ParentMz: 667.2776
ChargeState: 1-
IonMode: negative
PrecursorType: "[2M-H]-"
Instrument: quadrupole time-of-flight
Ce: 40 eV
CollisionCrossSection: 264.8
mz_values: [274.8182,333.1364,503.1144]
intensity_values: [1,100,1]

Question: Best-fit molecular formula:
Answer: C19H18N4O2
Question: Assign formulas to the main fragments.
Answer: 333.1364 C19H17N4O2-
